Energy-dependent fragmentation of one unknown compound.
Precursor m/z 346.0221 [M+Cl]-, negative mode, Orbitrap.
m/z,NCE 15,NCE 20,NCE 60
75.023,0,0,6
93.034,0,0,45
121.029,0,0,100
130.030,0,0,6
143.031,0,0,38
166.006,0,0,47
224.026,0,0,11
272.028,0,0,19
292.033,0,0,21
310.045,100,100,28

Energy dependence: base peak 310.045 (C15H11ClF2NO2-) at low CE -> 121.029 (C7H5O2-) at high CE.
fragments: 310.045 C15H11ClF2NO2-; 292.033 C15H9ClF2NO-; 272.028 C15H8ClFNO-; 224.026 C14H7ClN-; 121.029 C7H5O2-; 93.034 C6H5O-
formula: C15H12ClF2NO2
smiles: Cc1ccc(Cl)cc1NC(=O)c1ccc(OC(F)F)cc1
